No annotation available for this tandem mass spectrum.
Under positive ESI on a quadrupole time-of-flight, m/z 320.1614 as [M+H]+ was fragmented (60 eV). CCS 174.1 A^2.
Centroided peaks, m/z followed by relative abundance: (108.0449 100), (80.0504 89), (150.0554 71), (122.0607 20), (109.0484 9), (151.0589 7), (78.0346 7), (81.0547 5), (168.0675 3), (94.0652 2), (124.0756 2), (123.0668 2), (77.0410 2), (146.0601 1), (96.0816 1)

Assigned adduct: [M+H]+. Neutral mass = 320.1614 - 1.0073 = 319.1541 Da.
There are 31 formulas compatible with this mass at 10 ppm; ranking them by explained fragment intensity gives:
C16H21N3O4 +2.9 ppm, 98%
C10H22N7O3P +6.1 ppm, 98%
C9H18FN9O3 +7.7 ppm, 98%
Fragment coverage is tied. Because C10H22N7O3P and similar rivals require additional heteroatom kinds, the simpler C16H21N3O4 is chosen (+2.9 ppm; RDBE 8).
Sub-formulas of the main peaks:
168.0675 C8H10NO3+, loss of C8H12N2O
150.0554 C8H8NO2+, loss of C8H14N2O2
122.0607 C7H8NO+, loss of C9H14N2O3
108.0449 C6H6NO+, loss of C10H16N2O3
80.0504 C5H6N+, loss of C11H16N2O4
78.0346 C5H4N+, loss of C11H18N2O4
Here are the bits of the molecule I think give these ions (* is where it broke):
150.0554 *C(=O)c1nc(C2CC2)oc1C
122.0607 *c1nc(C2CC2)oc1C
108.0449 *c1nc(C2CC2)oc1*
In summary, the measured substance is Cc1oc(C2CC2)nc1C(=O)N1CC2COCCC2(C(N)=O)C1, of composition C16H21N3O4.
